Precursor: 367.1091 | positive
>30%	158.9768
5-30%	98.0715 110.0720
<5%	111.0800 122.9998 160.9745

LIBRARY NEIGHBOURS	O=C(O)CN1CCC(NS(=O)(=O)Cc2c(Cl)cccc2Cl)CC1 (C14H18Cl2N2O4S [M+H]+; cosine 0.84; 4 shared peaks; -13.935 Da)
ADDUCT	[M+H]+
FORMULA	C17H20Cl2N4O
PRECURSOR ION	C17H21Cl2N4O+
SMILES	Cc1nnc(CNC(=O)C2(c3ccc(Cl)cc3Cl)CCCC2)n1C
INSTRUMENT	Bruker timsTOF Pro 2
COLLISION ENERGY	60 eV
CCS	185.0
